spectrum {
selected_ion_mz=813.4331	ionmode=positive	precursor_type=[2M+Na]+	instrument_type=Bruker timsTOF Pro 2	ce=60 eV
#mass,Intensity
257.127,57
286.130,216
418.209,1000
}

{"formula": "C23H29N3O3", "fragments": "257.127 C13H18N2NaO2+", "smiles": "CC(=O)N1CCC(CN(C)C(=O)c2ccoc2CN2c3ccccc3CC2C)C1"}
